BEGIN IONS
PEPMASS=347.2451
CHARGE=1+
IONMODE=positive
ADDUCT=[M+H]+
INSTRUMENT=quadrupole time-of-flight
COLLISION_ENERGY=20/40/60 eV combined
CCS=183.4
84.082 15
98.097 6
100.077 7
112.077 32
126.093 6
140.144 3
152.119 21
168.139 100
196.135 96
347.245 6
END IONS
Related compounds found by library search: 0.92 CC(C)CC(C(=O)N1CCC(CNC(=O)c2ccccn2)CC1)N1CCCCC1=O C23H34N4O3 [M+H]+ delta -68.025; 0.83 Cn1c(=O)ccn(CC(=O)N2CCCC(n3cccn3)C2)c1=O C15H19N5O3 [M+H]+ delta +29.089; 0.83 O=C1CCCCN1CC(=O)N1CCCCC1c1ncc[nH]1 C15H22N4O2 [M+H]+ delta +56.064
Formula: C19H30N4O2
List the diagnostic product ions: 84.082 = tetrahydropyridinium (piperidine type)
Key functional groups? amide, lactam, piperidine, imidazole
Which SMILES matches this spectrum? CC(C)CC(C(=O)N1CCCC(c2ncc[nH]2)C1)N1CCCCC1=O
